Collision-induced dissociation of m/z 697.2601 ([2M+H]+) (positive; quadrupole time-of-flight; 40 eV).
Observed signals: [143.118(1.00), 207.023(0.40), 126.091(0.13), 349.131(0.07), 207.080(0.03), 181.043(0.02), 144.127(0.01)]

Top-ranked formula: C16H20N4O3S. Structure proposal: COc1ccc2nc(NC(=O)NC3CCN(C(C)=O)CC3)sc2c1.
